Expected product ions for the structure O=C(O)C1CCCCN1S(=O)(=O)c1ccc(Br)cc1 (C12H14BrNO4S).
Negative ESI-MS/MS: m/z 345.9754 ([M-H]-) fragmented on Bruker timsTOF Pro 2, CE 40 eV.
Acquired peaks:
ProductMz,int
78.919,57
154.950,91
218.912,100
